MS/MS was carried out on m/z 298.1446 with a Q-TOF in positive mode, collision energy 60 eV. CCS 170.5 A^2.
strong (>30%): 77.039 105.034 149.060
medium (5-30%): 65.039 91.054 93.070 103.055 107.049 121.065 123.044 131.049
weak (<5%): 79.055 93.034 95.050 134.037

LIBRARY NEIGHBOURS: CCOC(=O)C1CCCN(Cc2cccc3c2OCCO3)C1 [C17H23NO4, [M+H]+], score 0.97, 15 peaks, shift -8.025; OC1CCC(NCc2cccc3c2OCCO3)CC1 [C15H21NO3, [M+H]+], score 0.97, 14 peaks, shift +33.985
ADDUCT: [M+H]+
CANDIDATE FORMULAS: C11H25ClN3O2P (+0.1 ppm), C18H19NO3 (+2.8 ppm), C16H21F2NS (+3.5 ppm), C10H24ClN5OS (-5.7 ppm), C13H17F2N5O (-9.4 ppm); 25 CHNOPSFCl formulas within 10 ppm
FORMULA: C18H19NO3
RDBE: 10
GROUPS: secondary amine; benzene ring
SMILES: O1CCOc2cccc(CNCC3Cc4ccccc4O3)c21
